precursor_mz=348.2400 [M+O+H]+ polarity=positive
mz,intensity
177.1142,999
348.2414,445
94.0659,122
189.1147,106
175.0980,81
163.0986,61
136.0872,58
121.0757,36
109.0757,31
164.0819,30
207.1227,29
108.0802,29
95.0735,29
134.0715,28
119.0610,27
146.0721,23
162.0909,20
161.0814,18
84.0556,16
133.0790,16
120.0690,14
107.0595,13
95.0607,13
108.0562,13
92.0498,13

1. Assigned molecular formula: C18H29N5O
2. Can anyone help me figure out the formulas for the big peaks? 189.1147 C10H13N4+; 177.1142 C9H13N4+; 175.0980 C9H11N4+; 163.0986 C8H11N4+; 94.0659 C6H8N+
3. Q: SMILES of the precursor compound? c1(C2CN(C)CC23CN(C(=O)CC2CC(C)(C)C2)C3)nnc(C)[nH]1
4. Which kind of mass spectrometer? Bruker timsTOF Pro 2
5. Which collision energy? stepped 20/40/60 eV
6. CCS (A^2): 197.1
